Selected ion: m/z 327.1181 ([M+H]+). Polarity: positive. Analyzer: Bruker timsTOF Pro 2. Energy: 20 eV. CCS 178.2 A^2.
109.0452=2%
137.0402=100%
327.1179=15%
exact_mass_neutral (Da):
326.1100
State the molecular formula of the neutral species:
C15H19FN2O3S
Fragment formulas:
137.0402 C8H6FO+
Putative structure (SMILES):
C1C2CS(=O)(=O)CCN2CCN1C(=O)c1ccc(C)c(F)c1
Library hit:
8-(3-fluoro-4-methylbenzoyl)-octahydro-2lambda6-pyrazino[2,1-c][1,4]thiazine-2,2-dione
